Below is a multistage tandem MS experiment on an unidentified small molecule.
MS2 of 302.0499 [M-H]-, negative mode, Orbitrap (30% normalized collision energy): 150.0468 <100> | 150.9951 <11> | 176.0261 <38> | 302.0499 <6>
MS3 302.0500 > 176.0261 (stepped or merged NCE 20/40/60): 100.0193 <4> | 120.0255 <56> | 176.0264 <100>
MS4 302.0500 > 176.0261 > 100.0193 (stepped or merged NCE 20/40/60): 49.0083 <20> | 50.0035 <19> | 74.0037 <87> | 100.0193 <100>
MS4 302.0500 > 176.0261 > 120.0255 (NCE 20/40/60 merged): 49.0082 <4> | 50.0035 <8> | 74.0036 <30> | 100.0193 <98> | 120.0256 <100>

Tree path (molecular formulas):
C15H10ClFN3O- -(C7H7Cl)-> C8H3FN3O- -(CHFN2O)-> C7H2N-
C15H10ClFN3O- -(C7H7Cl)-> C8H3FN3O- -(CN2O)-> C7H3FN-
{"formula": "C15H11ClFN3O", "smiles": "O=C(Cc1cccc(Cl)c1)Nc1n[nH]c2cccc(F)c12", "name": "EDJ-MED-c8e7a002-13"}
